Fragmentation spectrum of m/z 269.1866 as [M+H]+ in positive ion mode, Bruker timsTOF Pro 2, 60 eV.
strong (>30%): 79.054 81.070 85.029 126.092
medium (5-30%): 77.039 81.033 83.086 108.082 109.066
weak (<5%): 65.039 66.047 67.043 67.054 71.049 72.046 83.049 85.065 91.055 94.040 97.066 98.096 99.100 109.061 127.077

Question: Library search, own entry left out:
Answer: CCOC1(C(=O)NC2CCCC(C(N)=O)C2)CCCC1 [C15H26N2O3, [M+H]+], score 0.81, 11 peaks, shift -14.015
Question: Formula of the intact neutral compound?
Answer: C14H24N2O3
Question: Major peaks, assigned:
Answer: 126.092 C7H12NO+, 81.070 C6H9+, 79.054 C6H7+
Question: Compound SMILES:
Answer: NC(=O)C1CCCC(NC(=O)CCC2CCCO2)C1
Question: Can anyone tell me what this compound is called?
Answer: 3-[3-(oxolan-2-yl)propanamido]cyclohexane-1-carboxamide
